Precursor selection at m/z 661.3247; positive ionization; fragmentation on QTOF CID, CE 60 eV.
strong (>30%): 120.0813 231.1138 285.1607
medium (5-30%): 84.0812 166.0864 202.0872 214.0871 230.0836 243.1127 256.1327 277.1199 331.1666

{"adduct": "[2M+H]+", "neutral_mass": "330.1580", "formula": "C18H22N2O4", "fragments": "285.1607 C17H21N2O2+, 231.1138 C13H15N2O2+, 214.0871 C13H12NO2+, 202.0872 C12H12NO2+, 120.0813 C8H10N+", "diagnostic_ions": "120.0813 = phenylalanine immonium", "smiles": "O=C(NC(Cc1ccccc1)C(=O)O)C1CC(=O)N(CC2CC2)C1"}
